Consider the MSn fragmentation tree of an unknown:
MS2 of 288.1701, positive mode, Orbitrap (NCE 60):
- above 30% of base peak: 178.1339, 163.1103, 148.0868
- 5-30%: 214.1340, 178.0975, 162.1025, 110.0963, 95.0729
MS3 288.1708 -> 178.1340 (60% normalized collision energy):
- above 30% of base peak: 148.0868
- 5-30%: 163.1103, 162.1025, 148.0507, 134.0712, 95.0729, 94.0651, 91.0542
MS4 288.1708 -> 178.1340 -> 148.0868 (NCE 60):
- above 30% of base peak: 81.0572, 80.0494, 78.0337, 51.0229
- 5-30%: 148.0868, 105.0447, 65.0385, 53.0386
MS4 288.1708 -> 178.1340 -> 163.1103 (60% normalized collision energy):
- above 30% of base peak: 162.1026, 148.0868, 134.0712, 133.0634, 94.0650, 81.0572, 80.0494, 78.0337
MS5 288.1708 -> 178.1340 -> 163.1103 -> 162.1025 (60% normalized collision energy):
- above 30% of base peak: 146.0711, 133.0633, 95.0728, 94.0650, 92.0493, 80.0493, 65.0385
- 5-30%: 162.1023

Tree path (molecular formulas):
C16H22N3O2+ -(C6H6O2)-> C10H16N3+ -(C2H6)-> C8H10N3+
C16H22N3O2+ -(C6H6O2)-> C10H16N3+ -(CH3)-> C9H13N3+ -(H)-> C9H12N3+
adduct: [M+H]+
formula: C16H21N3O2
smiles: CC(C)(C)c1ccnc(N2CCOC(c3ccco3)C2)n1
name: 4-(4-tert-butylpyrimidin-2-yl)-2-(furan-2-yl)morpholine
